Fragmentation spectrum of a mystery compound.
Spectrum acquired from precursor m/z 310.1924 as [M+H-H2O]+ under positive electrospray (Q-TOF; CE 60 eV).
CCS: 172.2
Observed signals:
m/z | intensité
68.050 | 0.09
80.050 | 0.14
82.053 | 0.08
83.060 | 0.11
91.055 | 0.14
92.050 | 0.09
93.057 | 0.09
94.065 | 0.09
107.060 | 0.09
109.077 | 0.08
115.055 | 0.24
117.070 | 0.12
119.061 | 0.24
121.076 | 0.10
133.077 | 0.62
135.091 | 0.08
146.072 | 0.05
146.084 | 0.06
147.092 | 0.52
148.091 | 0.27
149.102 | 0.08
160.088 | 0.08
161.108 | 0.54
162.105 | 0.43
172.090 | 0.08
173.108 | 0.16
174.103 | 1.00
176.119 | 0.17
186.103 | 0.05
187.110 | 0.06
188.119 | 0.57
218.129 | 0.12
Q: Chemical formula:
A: C19H25N3O2
Q: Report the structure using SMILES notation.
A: COc1ccccc1C1CCN(C(=O)C(C)c2c(C)n[nH]c2C)C1
